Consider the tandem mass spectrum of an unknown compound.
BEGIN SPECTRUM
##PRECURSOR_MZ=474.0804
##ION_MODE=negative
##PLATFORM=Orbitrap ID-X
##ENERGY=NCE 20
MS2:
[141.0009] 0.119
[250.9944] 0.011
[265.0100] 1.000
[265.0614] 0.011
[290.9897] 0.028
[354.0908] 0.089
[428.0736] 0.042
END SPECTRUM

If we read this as [M+HCOO]-, the neutral should be 474.0804 - 44.9982 = 429.0822 Da.
Elemental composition C20H19N3O4S2 (+1.2 ppm, RDBE 13), picked from 125 formulas within 5 ppm.
Main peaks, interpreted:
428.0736 C20H18N3O4S2-, loss of formic acid from the adduct (CH2O2)
265.0100 C11H9N2O2S2-, loss of C10H11NO4
141.0009 C6H5O2S-, loss of C15H15N3O4S
Likely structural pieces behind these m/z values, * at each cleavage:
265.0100 *CSc1ccc(S(=O)(=O)c2ccccc2)nn1
141.0009 *S(=O)(=O)c1ccccc1
Output: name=2-{[6-(BENZENESULFONYL)PYRIDAZIN-3-YL]SULFANYL}-N-(4-ETHOXYPHENYL)ACETAMIDE; formula=C20H19N3O4S2; smiles=CCOc1ccc(NC(=O)CSc2ccc(S(=O)(=O)c3ccccc3)nn2)cc1
